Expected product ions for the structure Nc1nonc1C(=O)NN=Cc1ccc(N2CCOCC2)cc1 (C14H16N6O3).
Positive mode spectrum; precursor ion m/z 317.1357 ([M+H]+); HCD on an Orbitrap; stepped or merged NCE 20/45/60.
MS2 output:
strong (>30%): 317.1353
medium (5-30%): 89.0384 91.0541 132.0681 145.0759 189.1022 190.1100 232.1082 259.1188
weak (<5%): 117.0572 118.0650 132.0806 144.0681 159.0916 162.0913 175.0992 176.1070 202.1099 218.1050 275.1139
